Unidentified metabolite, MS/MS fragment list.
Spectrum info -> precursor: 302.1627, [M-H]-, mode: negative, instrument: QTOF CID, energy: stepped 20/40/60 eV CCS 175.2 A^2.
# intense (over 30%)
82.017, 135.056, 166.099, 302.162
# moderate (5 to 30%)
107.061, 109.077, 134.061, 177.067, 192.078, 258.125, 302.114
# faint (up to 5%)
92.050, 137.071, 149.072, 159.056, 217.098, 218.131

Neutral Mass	303.1695
Precursor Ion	C15H20N5O2-
Fragments	192.078 C9H10N3O2-, 177.067 C9H9N2O2-, 166.099 C8H12N3O-, 135.056 C7H7N2O-, 134.061 C8H8NO-
Formula	C15H21N5O2
Rdbe	8
Groups	amide; pyrazole
Smiles	Cc1cc(CC(=O)NC2CCCC2Oc2cn[nH]c2)n(C)n1
